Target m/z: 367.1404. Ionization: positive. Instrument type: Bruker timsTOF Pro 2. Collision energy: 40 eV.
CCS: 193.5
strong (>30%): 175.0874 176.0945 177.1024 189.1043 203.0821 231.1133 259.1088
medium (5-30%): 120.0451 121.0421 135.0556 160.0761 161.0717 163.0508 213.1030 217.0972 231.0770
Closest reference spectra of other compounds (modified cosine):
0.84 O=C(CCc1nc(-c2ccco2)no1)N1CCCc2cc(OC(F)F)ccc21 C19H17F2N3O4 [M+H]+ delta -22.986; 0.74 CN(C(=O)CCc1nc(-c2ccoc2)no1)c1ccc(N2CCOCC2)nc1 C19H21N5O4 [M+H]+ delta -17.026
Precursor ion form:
[M+H]+
Formula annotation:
C19H18N4O4
Assign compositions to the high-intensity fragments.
231.1133 C13H15N2O2+, 217.0972 C12H13N2O2+, 203.0821 C11H11N2O2+, 189.1043 C11H13N2O+, 177.1024 C10H13N2O+, 176.0945 C10H12N2O+, 175.0874 C10H11N2O+, 120.0451 C7H6NO+
Compound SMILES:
CN1C(=O)CCc2cc(NC(=O)CCc3nc(-c4ccco4)no3)ccc21
